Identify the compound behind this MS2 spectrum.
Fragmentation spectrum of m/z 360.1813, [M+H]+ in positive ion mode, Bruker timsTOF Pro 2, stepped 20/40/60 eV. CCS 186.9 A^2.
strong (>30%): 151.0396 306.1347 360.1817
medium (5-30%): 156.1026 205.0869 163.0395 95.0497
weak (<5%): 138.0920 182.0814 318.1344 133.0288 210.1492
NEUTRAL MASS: 359.1733
PRECURSOR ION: C20H26NO5+
FRAGMENTS: 306.1347 C16H20NO5+; 205.0869 C12H13O3+; 163.0395 C9H7O3+; 156.1026 C8H14NO2+; 151.0396 C8H7O3+
FORMULA: C20H25NO5
RDBE: 9
GROUPS: carboxylic acid, amide, methoxy, benzene ring, pyrrolidine
SMILES: COc1ccc(C(=O)N2CC(C(=O)O)C(C3CC3)C2)c(OCC2CC2)c1
